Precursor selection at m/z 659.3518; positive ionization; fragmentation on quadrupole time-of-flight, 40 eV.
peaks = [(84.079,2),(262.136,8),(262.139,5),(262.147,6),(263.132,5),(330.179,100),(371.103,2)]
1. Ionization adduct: [2M+H]+
2. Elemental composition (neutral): C16H22F3N3O
3. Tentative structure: O=C(C1CCCCC1C(F)(F)F)N1CCCC(n2ccnc2)C1
